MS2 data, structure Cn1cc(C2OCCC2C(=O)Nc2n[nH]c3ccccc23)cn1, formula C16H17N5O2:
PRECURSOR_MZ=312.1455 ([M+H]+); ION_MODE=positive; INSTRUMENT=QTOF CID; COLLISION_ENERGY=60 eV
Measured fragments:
above 30% of base peak: 92.049, 95.061, 97.028, 118.053, 134.072 | 5-30%: 77.039, 79.054, 80.049, 83.061, 93.058, 104.049, 107.060, 109.040, 109.076, 125.016, 133.078
CCS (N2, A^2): 179.1
